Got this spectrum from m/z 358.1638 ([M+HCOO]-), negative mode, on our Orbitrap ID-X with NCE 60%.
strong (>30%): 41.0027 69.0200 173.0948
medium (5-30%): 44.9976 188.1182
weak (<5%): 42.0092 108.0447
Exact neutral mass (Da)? 313.1651
Molecular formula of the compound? C15H19N7O
Major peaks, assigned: 69.0200 CHN4-; 41.0027 C2HO-
Output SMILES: CC(C)c1nc2cc(NC(=O)CCn3cnnn3)ccc2n1C
